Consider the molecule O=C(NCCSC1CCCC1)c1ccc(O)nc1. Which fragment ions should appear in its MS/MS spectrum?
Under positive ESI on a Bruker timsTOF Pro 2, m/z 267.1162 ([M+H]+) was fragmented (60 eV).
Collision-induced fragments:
large (30-100%): 94.0290 [C5H4NO+]	95.0367 [C5H5NO+]	122.0241 [C6H4NO2+]
medium (5-30%): 66.0339 [C4H4N+]	76.0186 [C5H2N+]	77.0256 [C5H3N+]	78.0339 [C5H4N+]	91.0419	104.0492	109.0531	120.0442 [C7H6NO+]	121.0404 [C6H5N2O+]	136.0409 [C7H6NO2+]	139.0502 [C6H7N2O2+]
Ion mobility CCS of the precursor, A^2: 174.0
